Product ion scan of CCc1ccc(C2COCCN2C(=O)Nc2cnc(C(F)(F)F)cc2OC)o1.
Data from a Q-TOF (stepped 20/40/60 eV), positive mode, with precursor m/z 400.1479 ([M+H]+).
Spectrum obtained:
86.0600 [5%], 109.0651 [4%], 149.0351 [4%], 182.1180 [8%]
199.0320 [53%], 219.0383 [100%], 262.0806 [2%], 400.1481 [59%]
